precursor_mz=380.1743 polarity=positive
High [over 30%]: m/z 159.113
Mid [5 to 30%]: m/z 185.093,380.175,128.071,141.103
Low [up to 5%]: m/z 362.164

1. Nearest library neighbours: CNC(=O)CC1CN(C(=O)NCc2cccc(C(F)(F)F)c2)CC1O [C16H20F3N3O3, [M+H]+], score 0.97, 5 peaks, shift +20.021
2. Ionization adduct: [M+H]+
3. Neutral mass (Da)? 379.1663
4. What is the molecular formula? C19H26ClN3O3
5. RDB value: 8
6. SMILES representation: CNC(=O)CC1CN(C(=O)NCC2CC(c3ccc(Cl)cc3)C2)CC1O
7. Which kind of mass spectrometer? Bruker timsTOF Pro 2
8. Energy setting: 20 eV
9. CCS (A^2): 200.0
